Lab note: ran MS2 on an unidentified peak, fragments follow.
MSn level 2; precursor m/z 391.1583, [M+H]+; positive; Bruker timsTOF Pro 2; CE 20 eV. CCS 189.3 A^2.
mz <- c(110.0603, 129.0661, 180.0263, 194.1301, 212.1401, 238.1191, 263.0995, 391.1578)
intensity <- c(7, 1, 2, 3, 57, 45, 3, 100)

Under [M+H]+, neutral M equals 391.1583 - 1.0073 = 390.1510 Da.
formula_candidates=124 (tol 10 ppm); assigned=C19H20F2N4O3; error=+1.7 ppm; rdbe=11
Proposed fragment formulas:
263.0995 C14H13F2N2O+, loss of C5H8N2O2
238.1191 C11H16N3O3+, loss of C8H5F2N
110.0603 C6H8NO+, loss of C13H13F2N3O2
The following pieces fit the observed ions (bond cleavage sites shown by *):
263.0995 *C1CCN(C(=O)c2cc3c(F)c(F)ccc3[nH]2)CC1
238.1191 *C(=O)N1CCC(N2C(=O)OC3CNCC32)CC1
110.0603 *C(=O)N1CCC(*)CC1
Taken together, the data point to C1CN(C(=O)c2cc3c(F)c(F)ccc3[nH]2)CCC1N1C(=O)OC2CNCC21 (C19H20F2N4O3).
Stereochemical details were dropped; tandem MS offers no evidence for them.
